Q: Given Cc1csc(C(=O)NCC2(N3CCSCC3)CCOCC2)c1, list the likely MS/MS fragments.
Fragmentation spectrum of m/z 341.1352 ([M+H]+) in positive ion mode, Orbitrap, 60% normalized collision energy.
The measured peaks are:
(69.070,5); (76.021,4); (79.054,3); (91.054,4); (96.080,4); (97.064,30); (104.053,15); (125.005,100)
